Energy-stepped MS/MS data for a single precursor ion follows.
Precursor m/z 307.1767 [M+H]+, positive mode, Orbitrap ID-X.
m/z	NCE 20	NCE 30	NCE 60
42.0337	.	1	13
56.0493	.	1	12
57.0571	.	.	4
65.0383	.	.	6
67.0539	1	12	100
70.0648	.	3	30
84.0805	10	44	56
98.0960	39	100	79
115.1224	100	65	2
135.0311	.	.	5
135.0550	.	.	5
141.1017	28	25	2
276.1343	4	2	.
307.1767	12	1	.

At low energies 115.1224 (C6H15N2+) dominates the spectrum; 67.0539 (C5H7+) does so at high energies.
Question: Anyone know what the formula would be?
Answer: C15H22N4O3
Question: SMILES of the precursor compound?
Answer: C(=O)(NCC1(NC)CCC1)Nc1cccc(NC(=O)OC)c1
